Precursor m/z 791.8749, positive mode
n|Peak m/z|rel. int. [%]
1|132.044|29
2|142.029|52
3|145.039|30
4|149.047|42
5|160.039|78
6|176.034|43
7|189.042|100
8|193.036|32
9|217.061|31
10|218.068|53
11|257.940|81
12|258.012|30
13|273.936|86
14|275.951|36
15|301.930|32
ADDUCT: [M+H]+
NEUTRAL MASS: 790.8698
FORMULA: C18H24I3N3O8
SMILES: OCC(O)CNC(=O)c1c(I)c(C(=O)NCCO)c(I)c(N(CC(O)CO)C(C)=O)c1I
NAME: ioxilan
INSTRUMENT: Orbitrap ID-X
COLLISION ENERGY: merged NCE 15/20/60
